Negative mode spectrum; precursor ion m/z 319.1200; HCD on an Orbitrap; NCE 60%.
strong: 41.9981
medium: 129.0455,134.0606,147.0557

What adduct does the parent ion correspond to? [M-H]-
Monoisotopic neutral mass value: 320.1273
What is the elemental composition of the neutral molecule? C18H16N4O2
Which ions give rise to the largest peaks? 134.0606 C8H8NO-; 129.0455 C8H5N2-; 41.9981 CNO-
Key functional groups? amide, benzene ring
Top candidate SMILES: NC(=O)c1cccc(CCNC(=O)c2ccc3nccnc3c2)c1
